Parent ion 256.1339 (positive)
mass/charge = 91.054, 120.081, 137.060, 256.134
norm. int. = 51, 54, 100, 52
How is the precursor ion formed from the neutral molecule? [M+H]+
Mass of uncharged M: 255.1259
From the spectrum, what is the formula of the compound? C16H17NO2
Precursor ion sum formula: C16H18NO2+
Key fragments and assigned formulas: 137.060 C8H9O2+, 120.081 C8H10N+, 91.054 C7H7+
Class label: Organoheterocyclic compounds / Benzazepines
Tentative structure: Oc1cc2c(cc1O)C(c1ccccc1)CNCC2
Instrument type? Orbitrap ID-X
Collision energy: 30% (normalized)
